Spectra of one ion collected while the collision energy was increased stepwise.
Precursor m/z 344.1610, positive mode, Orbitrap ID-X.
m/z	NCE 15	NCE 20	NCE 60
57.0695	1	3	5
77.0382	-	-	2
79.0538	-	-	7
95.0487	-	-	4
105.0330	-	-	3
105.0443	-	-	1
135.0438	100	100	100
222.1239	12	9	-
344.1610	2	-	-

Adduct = [M+H]+
Fragments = 222.1239 C11H16N3O2+; 135.0438 C8H7O2+
Formula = C18H21N3O4
Smiles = CC(C)(C)c1noc(C2CC(=O)N(Cc3ccc4c(c3)OCO4)C2)n1
